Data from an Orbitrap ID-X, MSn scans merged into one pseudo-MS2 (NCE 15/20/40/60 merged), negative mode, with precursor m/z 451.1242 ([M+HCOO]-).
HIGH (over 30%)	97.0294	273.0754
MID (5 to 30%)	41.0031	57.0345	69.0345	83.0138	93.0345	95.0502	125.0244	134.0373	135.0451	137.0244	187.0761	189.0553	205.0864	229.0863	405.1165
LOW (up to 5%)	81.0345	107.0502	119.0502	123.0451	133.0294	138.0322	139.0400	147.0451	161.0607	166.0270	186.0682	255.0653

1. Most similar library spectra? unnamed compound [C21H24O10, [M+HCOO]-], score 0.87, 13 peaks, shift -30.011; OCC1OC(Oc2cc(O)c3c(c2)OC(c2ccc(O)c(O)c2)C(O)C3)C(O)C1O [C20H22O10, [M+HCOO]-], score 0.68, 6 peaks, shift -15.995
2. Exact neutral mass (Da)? 406.1264
3. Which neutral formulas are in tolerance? C14H23FN6O3S2 (+0.7 ppm), C20H22O9 (-0.9 ppm), C16H18F4N4O4 (-1.0 ppm), C13H27O12P (+4.9 ppm); 90 CHNOPSFCl formulas within 5 ppm
4. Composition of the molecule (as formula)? C20H22O9
5. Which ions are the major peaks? 273.0754 C15H13O5-, 229.0863 C14H13O3-, 137.0244 C7H5O3-, 125.0244 C6H5O3-, 97.0294 C5H5O2-
6. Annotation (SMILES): OCC1OC(Oc2cc(O)c3c(c2)OC(c2ccc(O)cc2)C(O)C3)C(O)C1O
7. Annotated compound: 3,5-Dihydroxy-2-(4-hydroxyphenyl)-3,4-dihydro-2H-chromen-7-yl pentofuranoside
